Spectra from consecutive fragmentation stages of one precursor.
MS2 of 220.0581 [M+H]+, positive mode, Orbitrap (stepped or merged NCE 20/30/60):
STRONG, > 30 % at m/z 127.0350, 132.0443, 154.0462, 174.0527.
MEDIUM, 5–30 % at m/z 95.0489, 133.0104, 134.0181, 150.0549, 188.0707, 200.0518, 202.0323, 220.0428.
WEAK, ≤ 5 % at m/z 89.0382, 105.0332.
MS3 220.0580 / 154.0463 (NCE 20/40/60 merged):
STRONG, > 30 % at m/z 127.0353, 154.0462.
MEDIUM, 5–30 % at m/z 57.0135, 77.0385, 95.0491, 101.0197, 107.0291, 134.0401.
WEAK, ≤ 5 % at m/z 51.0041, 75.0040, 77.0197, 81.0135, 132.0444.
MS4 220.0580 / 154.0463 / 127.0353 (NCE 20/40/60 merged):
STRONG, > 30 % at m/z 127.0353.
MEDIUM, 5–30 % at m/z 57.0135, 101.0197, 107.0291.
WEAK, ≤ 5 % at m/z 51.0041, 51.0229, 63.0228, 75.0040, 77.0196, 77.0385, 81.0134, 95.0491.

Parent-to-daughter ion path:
C9H9F3NO2+, minus CH3FO2 gives C8H6F2N+, minus CHN gives C7H5F2+
1. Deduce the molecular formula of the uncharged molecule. C9H8F3NO2
2. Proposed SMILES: O=C(O)CNc1ccccc1C(F)(F)F
